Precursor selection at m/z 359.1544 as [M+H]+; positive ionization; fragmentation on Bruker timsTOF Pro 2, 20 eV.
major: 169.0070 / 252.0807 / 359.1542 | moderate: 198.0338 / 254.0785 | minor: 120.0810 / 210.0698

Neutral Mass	358.1463
Formula	C18H22N4O2S
Groups	amide; aniline nitrogen; benzene ring; piperidine; thiazole
Smiles	CC(=O)Nc1nc(C(=O)N2CCC(N(C)c3ccccc3)CC2)cs1
Name	N-(4-{4-[methyl(phenyl)amino]piperidine-1-carbonyl}-1,3-thiazol-2-yl)acetamide
